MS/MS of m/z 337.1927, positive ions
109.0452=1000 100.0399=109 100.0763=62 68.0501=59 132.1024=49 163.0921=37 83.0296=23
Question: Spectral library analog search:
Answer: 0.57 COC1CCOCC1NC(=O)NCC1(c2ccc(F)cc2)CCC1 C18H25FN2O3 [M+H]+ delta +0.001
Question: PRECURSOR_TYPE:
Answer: [M+H]+
Question: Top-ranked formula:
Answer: C18H25FN2O3
Question: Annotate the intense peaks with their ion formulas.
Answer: 163.0921 C11H12F+; 132.1024 C6H14NO2+; 109.0452 C7H6F+; 100.0763 C5H10NO+; 100.0399 C4H6NO2+; 68.0501 C4H6N+
Question: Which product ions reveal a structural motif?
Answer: 109.0452 = fluorobenzyl
Question: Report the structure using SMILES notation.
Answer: COC1CN(C(=O)NC(c2ccc(F)cc2)C2CCC2)CC1OC
Question: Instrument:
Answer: Bruker timsTOF Pro 2
Question: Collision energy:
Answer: 40 eV
Question: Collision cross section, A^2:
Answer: 182.6
